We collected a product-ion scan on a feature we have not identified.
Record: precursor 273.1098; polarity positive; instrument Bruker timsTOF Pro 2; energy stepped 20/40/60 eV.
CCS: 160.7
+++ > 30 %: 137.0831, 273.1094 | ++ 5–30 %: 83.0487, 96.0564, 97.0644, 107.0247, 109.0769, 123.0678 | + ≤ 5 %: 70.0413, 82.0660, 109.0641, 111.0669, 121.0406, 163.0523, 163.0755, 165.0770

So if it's [M+H]+, the molecule itself is 273.1098 - 1.0073 = 272.1025 Da.
Of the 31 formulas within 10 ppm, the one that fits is C12H12N6O2 (+1.3 ppm, RDBE 10).
Fragment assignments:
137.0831 C6H9N4+, loss of C6H4N2O2
123.0678 C5H7N4+, loss of C7H6N2O2
111.0669 C4H7N4+, loss of C8H6N2O2
107.0247 C5H3N2O+, loss of C7H10N4O
96.0564 C4H6N3+, loss of C8H7N3O2
Everything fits CN1Cc2nncn2CC1c1nc(-c2ccco2)no1, a C12H12N6O2 molecule.
